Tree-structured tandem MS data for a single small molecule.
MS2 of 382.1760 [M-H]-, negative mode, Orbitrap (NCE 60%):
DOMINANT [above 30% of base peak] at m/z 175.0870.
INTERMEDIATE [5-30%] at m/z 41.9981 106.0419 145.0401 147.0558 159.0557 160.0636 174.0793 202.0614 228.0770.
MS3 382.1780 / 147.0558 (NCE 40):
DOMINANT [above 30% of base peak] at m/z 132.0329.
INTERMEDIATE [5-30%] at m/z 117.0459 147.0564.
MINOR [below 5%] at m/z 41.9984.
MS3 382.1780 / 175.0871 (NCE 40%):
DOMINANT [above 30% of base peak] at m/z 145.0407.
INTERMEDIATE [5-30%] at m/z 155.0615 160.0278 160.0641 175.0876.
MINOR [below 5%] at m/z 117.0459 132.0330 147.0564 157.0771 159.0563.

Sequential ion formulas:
C21H24N3O4-, minus C13H17NO3 gives C8H7N2O-
C21H24N3O4-, minus C11H13NO3 gives C10H11N2O-
1. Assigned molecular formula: C21H25N3O4
2. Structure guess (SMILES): COc1ccccc1CN(CCO)C(=O)c1ccc2c(c1)NC(=O)C(C)N2C
